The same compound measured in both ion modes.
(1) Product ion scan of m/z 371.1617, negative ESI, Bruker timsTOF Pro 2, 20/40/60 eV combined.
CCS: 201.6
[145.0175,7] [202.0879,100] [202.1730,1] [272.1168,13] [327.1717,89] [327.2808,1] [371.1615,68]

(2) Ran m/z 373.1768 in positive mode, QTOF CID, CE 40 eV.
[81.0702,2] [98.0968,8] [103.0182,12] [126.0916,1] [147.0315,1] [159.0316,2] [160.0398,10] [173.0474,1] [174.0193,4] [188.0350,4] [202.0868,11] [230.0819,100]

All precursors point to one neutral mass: 372.1690 from 371.1617 as [M-H]-, 372.1695 from 373.1768 as [M+H]+.
FORMULA: C20H24N2O5
FRAGMENTS: from the [M-H]- precursor, 327.1717 C19H23N2O3-; 272.1168 C15H16N2O3-; 202.0879 C12H12NO2-; 145.0175 C8H3NO2-
SMILES: C(C)CCN1C(=O)c2ccc(C(=O)N3CC(C(=O)O)CCC3C)cc2C1=O
